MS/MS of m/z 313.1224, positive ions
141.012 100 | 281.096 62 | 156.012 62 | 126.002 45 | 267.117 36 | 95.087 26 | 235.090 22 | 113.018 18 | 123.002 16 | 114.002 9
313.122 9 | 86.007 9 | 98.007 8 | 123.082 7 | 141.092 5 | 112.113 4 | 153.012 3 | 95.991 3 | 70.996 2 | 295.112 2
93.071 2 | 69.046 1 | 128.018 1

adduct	[M+H]+
neutral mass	312.1144
candidate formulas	C12H14F2N6O2 (+1.6 ppm), C15H16N6S (-1.9 ppm), C14H20N2O4S (+2.4 ppm), C11H19ClF2N4O2 (-4.3 ppm); 49 CHNOPSFCl formulas within 10 ppm
formula	C14H20N2O4S
fragments	281.096 C13H17N2O3S+; 267.117 C13H19N2O2S+; 156.012 C6H6NO2S+; 141.012 C5H5N2OS+; 126.002 C5H4NOS+
smiles	COCc1ncsc1C(=O)NC1(C(=O)O)CCCCCC1
instrument	Bruker timsTOF Pro 2
collision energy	20/40/60 eV combined
ccs	168.7
